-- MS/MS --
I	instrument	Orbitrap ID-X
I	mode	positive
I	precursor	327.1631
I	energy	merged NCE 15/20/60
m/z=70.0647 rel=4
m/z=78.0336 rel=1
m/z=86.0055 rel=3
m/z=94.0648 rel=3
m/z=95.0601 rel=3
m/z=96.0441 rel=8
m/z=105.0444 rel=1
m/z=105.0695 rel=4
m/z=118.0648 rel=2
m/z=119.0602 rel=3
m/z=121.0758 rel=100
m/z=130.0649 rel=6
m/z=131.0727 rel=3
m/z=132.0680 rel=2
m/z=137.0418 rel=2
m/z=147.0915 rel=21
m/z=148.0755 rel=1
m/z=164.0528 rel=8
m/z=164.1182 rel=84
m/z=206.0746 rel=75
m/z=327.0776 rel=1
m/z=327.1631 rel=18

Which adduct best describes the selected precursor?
[M+H]+
Give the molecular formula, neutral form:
C18H22N4S
Connectivity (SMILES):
Cc1ccc(NC(=S)N2CCN(c3ccccn3)CC2)c(C)c1
